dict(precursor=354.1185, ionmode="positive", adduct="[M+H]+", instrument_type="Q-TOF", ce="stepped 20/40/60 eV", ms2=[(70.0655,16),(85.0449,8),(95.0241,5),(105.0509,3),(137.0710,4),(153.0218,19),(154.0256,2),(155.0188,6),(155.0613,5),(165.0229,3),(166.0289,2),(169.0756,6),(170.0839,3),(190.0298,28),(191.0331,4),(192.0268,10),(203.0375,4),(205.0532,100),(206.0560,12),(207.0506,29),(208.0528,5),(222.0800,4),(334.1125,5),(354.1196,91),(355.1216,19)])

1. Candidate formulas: C17H18ClF2N3O (+1.6 ppm), C10H20F4N3O4P (-4.3 ppm), C14H25Cl2N3OS (+4.8 ppm); 83 CHNOPSFCl formulas within 10 ppm
2. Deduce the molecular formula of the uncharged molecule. C17H18ClF2N3O
3. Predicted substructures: amide; benzene ring; pyrrolidine; imidazole; aryl chloride
4. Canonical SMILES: O=C(C1CCC(F)(F)C1)N1CCCC1c1nc2cc(Cl)ccc2[nH]1
